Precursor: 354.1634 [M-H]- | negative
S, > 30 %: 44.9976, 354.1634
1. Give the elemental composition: C20H25N3OS
2. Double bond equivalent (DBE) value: 10
3. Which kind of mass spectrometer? Orbitrap ID-X
4. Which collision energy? NCE 20
